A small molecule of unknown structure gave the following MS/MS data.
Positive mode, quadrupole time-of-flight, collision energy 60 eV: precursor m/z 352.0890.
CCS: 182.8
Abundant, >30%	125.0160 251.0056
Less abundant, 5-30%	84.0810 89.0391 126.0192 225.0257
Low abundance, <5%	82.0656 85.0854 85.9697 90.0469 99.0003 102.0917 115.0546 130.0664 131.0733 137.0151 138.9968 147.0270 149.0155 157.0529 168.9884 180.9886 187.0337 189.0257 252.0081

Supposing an [M+H]+ ion, M works out to 352.0890 - 1.0073 = 351.0817 Da.
For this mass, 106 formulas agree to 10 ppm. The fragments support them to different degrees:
C12H19FN3O4PS -0.2 ppm, 98%
C13H19ClFN3O3S -0.7 ppm, 98%
C14H17N5O2S2 -1.8 ppm, 98%
C16H18ClN3O2S +2.6 ppm, 98%
C15H18N3O3PS +3.1 ppm, 98%
Fragments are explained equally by C16H18ClN3O2S and C14H17N5O2S2; identified formula C16H18ClN3O2S (+2.6 ppm, RDBE 9).
Candidate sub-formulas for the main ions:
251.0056 C11H8ClN2OS+, loss of C5H11NO
225.0257 C10H10ClN2S+, loss of C6H9NO2
138.9968 C5H3N2OS+, loss of C11H16ClNO
125.0160 C7H6Cl+, loss of C9H13N3O2S; chlorobenzyl
89.0391 C7H5+, loss of C9H14ClN3O2S
84.0810 C5H10N+, loss of C11H9ClN2O2S; tetrahydropyridinium (piperidine type)
Hence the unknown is O=C(Nc1ncc(Cc2ccccc2Cl)s1)N1CCCC(O)C1, corresponding to C16H18ClN3O2S.
